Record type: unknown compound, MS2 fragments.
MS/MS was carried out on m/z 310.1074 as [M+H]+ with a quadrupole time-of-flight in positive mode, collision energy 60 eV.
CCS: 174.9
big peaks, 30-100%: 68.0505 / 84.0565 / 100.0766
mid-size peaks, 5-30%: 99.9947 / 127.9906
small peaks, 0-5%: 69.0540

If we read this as [M+H]+, the neutral should be 310.1074 - 1.0073 = 309.1001 Da.
formula_candidates=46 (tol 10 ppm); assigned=C13H16ClN5O2; error=+2.8 ppm; rdbe=8
MS2 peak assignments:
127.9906 C5H3ClNO+, loss of C8H14N4O
100.0766 C5H10NO+, loss of C8H7ClN4O
99.9947 C4H3ClN+, loss of C9H14N4O2
84.0565 C3H6N3+, loss of C10H11ClN2O2
68.0505 C4H6N+, loss of C9H11ClN4O2
Q: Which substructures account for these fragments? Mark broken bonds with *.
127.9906 *C(=O)c1cc(Cl)c[nH]1
100.0766 *C1CC(OC)CN1*
99.9947 *c1cc(Cl)c[nH]1
84.0565 *c1nncn1C
So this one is 3-[(2S,4R)-1-(4-chloro-1H-pyrrole-2-carbonyl)-4-methoxypyrrolidin-2-yl]-4-methyl-4H-1,2,4-triazole, C13H16ClN5O2, with SMILES C1(c2nncn2C)CC(OC)CN1C(=O)c1cc(Cl)c[nH]1.
